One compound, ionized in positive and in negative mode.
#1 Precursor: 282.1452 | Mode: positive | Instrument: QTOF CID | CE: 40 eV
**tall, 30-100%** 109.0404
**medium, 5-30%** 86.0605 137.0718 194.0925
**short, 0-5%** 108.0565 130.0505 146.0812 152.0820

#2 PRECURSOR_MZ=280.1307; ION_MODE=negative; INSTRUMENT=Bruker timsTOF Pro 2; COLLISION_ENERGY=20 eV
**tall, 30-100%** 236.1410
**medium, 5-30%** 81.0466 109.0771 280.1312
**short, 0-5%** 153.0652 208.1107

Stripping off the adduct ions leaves 281.1379 from 282.1452 as [M+H]+, 281.1380 from 280.1307 as [M-H]-.
Q: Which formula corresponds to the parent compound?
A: C13H19N3O4
Q: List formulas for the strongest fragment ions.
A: from the [M+H]+ precursor, 194.0925 C9H12N3O2+; 137.0718 C7H9N2O+; 130.0505 C5H8NO3+; 109.0404 C5H5N2O+; 86.0605 C4H8NO+
Q: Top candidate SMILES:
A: CCn1nc(C)cc1C(=O)N1CCOCC1CC(=O)O
Q: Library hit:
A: 2-[4-(1-ethyl-3-methyl-1H-pyrazole-5-carbonyl)morpholin-3-yl]acetic acid
